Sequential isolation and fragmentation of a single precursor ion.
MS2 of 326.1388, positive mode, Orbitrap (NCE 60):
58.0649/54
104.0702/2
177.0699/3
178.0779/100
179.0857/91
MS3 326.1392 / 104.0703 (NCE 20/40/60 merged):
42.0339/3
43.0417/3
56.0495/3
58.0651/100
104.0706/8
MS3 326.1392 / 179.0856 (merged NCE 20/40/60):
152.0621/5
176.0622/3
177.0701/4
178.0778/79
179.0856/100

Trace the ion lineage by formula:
C19H20NO4+, minus C15H10O2 gives C4H10NO2+
C19H20NO4+, minus C5H9NO4 gives C14H11+
adduct	[M+H]+
formula	C19H19NO4
class	Benzenoids / Fluorenes
name	Fmoc-N-Me-Ala-OH
smiles	CC(C(=O)O)N(C)C(=O)OCC1c2ccccc2-c2ccccc21
